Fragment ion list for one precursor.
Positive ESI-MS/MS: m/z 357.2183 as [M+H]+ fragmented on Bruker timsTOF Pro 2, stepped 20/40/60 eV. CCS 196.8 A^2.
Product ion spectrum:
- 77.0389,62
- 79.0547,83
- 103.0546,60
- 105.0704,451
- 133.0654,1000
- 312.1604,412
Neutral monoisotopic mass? 356.2100. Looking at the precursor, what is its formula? C21H29N2O3+. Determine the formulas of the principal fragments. 312.1604 C19H22NO3+, 133.0654 C9H9O+, 105.0704 C8H9+. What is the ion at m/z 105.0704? C8H9+. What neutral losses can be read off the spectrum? C2H7N (dimethylamine or ethylamine) to 312.1604. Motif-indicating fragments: 77.0389 = phenyl. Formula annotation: C21H28N2O3. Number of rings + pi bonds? 9. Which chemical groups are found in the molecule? amide, methoxy, tertiary amine, benzene ring. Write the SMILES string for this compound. c1c(C)cc(C)cc1C(=O)NCC(c1ccc(OC)c(OC)c1)N(C)C.
